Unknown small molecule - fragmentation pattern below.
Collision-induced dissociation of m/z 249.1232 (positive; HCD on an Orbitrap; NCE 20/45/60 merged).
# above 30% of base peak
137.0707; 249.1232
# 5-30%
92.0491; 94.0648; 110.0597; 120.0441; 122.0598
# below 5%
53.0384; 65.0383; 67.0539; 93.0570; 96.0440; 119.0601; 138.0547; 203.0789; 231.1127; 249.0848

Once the [M+H]+ adduct is accounted for, M = 249.1232 - 1.0073 = 248.1159 Da.
With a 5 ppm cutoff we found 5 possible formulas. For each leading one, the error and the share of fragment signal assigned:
C13H16N2O3 -0.7 ppm, 98%
C8H17ClN6O +2.8 ppm, 35%
C7H17N6O2P +3.5 ppm, 77%
Top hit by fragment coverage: C13H16N2O3 [-0.7 ppm, RDBE 7]
Peak-by-peak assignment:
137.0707 C7H9N2O+, loss of C6H8O2
120.0441 C7H6NO+, loss of C6H11NO2
110.0597 C6H8NO+, loss of C7H9NO2
94.0648 C6H8N+, loss of C7H9NO3
92.0491 C6H6N+, loss of C7H11NO3
The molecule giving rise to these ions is Cc1ccc(C(=O)NC2CCC(C(=O)O)C2)cn1 (C13H16N2O3).
